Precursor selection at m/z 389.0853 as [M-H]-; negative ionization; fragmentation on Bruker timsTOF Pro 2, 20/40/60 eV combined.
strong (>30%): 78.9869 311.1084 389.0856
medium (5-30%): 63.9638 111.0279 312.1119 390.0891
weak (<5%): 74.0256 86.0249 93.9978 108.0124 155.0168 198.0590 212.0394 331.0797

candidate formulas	C15H22N2O6S2 (+1.7 ppm), C20H16F2O6 (+2.8 ppm), C21H17F3O2S (+6.3 ppm); 185 CHNOPSFCl formulas within 10 ppm
formula	C15H22N2O6S2
precursor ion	C15H21N2O6S2-
smiles	Cc1cc(C(=O)N2CCOC(CN(CC(=O)O)S(C)(=O)=O)C2)sc1C
